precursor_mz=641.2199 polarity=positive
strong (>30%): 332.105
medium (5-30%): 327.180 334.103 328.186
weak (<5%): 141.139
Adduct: [2M+Na]+
Formula: C14H19N3O3S
Smiles: C#CCNC(=O)NCCNS(=O)(=O)c1cc(C)ccc1C
Instrument: Bruker timsTOF Pro 2
Collision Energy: stepped 20/40/60 eV
Ccs: 242.8
